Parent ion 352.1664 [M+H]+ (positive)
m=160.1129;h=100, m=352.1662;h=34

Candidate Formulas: C15H24F3N3OS (-0.3 ppm), C13H26F4NO3P (+1.4 ppm), C18H26NO4P (-2.3 ppm), C20H21N3O3 (+2.4 ppm); 51 CHNOPSFCl formulas within 10 ppm
Formula: C20H21N3O3
Fragments: 160.1129 C11H14N+
Smiles: CC(C(=O)Nc1cccc2c1OCC(=O)N2)N1CCc2ccccc2C1
Instrument: Bruker timsTOF Pro 2
Collision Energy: 20 eV
Ccs: 190.4
